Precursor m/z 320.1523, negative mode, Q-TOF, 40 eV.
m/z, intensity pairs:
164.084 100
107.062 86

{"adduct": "[M-H]-", "formula": "C18H19N5O", "smiles": "CN(Cc1cc(-c2ccccc2)[nH]n1)C(=O)c1cc(C2CC2)[nH]n1"}
